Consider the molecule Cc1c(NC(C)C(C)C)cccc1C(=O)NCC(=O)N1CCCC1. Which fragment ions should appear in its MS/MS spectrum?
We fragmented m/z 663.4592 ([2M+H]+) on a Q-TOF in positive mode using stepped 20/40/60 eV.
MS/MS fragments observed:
strong (>30%): 204.139 332.234
medium (5-30%): 72.081 134.061 261.161
weak (<5%): 176.144 262.159
